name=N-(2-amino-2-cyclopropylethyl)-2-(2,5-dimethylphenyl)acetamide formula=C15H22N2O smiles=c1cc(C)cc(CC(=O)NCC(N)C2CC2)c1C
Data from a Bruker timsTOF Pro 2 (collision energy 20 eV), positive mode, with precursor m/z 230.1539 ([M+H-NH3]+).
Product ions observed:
strong (>30%): 84.0810 [C5H10N+] 119.0864 [C9H11+] 230.1550 [C15H20NO+]
medium (5-30%): 67.0547 [C5H7+] 148.1126 [C10H14N+]
weak (<5%): 164.1081 [C10H14NO+]
Collision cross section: 154.3
